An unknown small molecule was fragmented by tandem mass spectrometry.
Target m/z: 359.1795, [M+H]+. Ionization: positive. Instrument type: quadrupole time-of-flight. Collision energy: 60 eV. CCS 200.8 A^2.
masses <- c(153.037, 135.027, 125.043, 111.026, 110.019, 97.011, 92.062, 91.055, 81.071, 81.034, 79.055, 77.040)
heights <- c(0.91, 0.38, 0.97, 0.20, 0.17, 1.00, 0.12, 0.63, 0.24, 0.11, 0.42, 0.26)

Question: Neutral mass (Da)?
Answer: 358.1715
Question: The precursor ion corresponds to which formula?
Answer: C20H27N2O2S+
Question: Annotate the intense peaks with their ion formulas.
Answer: 153.037 C8H9OS+; 125.043 C7H9S+; 97.011 C5H5S+
Question: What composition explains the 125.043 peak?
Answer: C7H9S+
Question: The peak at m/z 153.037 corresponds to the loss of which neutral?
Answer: C12H18N2O
Question: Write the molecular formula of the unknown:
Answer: C20H26N2O2S
Question: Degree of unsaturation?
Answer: 9
Question: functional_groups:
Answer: amide, thiophene
Question: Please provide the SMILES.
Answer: CCc1c(C(=O)N2CC3(C2)CN(C(=O)C2CC24CCC4)C3)csc1C
